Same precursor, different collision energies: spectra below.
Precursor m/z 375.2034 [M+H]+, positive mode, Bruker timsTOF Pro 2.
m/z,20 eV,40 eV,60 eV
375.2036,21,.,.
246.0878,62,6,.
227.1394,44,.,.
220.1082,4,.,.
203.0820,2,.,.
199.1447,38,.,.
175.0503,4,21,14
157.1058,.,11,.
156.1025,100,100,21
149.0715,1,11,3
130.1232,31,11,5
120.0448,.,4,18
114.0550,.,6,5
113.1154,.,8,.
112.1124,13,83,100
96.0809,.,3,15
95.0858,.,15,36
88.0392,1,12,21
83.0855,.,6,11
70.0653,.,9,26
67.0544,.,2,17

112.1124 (C7H14N+) becomes the base peak at high energy, while 156.1025 (C8H14NO2+) holds that role at low energy.
1. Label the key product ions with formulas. 246.0878 C12H12N3O3+, 199.1447 C10H19N2O2+, 175.0503 C9H7N2O2+, 156.1025 C8H14NO2+, 149.0715 C8H9N2O+, 130.1232 C7H16NO+, 120.0448 C7H6NO+, 112.1124 C7H14N+
2. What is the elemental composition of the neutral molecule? C19H26N4O4
3. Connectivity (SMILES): COc1ccccc1-c1noc(C(C)NC(=O)N2CCC(C(C)O)CC2)n1
